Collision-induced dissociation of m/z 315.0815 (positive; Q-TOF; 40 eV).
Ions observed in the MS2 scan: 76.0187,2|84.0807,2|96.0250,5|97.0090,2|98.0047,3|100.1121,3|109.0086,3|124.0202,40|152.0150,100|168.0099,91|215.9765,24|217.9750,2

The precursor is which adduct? [M+H]+. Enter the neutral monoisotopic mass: 314.0737. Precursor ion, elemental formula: C13H16FN2O4S+. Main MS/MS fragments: 215.9765 C7H3FNO4S+, 152.0150 C7H3FNO2+, 124.0202 C6H3FNO+, 100.1121 C6H14N+. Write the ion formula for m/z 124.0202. C6H3FNO+. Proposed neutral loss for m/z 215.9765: C6H13N. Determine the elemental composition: C13H15FN2O4S. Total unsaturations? 7. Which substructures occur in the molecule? sulfonamide; benzene ring; aryl fluoride. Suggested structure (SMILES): c1(S(=O)(=O)N2CC(C)(CC)C2)cc2oc(=O)[nH]c2cc1F.
